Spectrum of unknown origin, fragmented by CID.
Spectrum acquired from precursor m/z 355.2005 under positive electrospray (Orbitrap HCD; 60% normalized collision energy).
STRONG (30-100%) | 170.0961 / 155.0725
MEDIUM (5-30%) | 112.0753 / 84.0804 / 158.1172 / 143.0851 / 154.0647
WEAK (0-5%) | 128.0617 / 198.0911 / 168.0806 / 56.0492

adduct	[M+H]+
formula	C21H26N2O3
name	ETHYL 1-{2-[1-(4-METHYLPHENYL)-1H-PYRROL-2-YL]ACETYL}PIPERIDINE-4-CARBOXYLATE
smiles	C1CC(C(=O)OCC)CCN1C(=O)Cc1cccn1-c1ccc(C)cc1
